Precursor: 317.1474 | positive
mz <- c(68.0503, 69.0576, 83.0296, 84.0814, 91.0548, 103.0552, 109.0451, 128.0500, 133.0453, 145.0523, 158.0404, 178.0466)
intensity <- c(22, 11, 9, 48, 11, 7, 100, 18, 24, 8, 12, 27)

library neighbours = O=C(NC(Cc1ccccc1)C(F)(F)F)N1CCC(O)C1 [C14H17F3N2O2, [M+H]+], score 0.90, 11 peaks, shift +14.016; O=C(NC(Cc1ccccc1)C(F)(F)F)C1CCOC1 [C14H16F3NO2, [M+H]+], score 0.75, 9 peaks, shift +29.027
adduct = [M+H]+
neutral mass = 316.1399
formula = C15H19F3N2O2
diagnostic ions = 91.0548 = benzyl/tropylium
smiles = CCC1(O)CN(C(=O)NC(Cc2ccccc2)C(F)(F)F)C1
instrument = Bruker timsTOF Pro 2
collision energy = 60 eV
ccs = 167.3
